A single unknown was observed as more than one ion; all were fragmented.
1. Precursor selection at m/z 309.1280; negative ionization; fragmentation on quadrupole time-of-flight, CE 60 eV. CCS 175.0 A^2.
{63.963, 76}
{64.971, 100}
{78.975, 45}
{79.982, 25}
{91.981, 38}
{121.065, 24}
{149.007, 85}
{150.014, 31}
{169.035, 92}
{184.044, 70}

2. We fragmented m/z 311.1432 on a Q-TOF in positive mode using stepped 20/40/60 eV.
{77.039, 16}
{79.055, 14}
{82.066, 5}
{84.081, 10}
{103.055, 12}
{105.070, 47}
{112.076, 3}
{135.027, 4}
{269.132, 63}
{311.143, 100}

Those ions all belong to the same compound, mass 310.1353 from 309.1280 as [M-H]-; 310.1359 from 311.1432 as [M+H]+.
Which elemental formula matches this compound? C15H22N2O3S
Top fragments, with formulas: from the [M-H]- precursor, 184.044 C8H10NO2S-; 169.035 C8H9O2S-; 149.007 C8H5OS-; 64.971 HO2S-; 63.963 O2S-
Enter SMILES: CCc1ccccc1S(=O)(=O)NCC1CCN(C(C)=O)C1
What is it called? N-[(1-acetylpyrrolidin-3-yl)methyl]-2-ethylbenzene-1-sulfonamide
